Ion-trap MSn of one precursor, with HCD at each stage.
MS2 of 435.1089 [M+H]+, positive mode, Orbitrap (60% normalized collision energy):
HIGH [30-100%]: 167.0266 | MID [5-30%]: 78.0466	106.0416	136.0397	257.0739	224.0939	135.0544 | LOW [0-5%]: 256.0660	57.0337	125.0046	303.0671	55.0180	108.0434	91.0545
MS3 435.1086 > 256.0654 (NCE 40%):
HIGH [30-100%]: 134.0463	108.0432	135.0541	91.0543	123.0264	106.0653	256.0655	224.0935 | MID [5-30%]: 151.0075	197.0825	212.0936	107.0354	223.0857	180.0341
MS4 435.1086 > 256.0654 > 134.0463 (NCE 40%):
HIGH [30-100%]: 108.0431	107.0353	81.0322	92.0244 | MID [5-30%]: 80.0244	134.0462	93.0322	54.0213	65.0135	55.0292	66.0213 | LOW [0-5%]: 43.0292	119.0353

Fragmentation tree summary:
C17H19N6O6S+ -(C5H9NO6)-> C12H10N5S+ -(C7H6S)-> C5H4N5+
- Elemental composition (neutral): C17H18N6O6S
- What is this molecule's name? NBTGR
- Structural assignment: Nc1nc(SCc2ccc([N+](=O)[O-])cc2)c2ncn(C3OC(CO)C(O)C3O)c2n1
